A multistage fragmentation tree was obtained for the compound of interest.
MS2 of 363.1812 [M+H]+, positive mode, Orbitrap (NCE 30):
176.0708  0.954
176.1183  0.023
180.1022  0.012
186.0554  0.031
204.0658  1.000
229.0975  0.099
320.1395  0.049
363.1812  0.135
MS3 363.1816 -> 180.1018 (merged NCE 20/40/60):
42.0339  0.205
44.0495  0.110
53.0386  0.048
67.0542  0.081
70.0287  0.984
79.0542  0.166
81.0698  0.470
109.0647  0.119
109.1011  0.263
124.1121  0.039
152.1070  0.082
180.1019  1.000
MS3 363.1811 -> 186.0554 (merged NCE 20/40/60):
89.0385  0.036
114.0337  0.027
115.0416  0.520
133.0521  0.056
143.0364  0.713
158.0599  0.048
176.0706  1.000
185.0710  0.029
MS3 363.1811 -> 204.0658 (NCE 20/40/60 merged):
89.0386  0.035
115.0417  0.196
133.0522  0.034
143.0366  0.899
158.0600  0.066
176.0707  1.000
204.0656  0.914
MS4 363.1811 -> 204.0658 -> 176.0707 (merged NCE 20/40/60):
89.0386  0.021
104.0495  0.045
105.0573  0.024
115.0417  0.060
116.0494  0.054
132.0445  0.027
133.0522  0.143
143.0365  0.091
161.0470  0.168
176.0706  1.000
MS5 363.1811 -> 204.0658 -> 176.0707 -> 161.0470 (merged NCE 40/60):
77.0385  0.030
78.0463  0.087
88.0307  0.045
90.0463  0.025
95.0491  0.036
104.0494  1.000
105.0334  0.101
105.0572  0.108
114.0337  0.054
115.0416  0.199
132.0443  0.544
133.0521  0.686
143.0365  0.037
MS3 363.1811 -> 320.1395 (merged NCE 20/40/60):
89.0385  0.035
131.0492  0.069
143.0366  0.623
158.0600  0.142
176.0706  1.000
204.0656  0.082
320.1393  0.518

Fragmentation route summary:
C21H23N4O2+ -(C10H15N3)-> C11H8NO2+
C21H23N4O2+ -(C2H5N)-> C19H18N3O2+
1. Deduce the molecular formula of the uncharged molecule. C21H22N4O2
2. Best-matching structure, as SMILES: COc1nc(C(=O)N2CCN(c3cnccc3C)CC2)cc2ccccc12
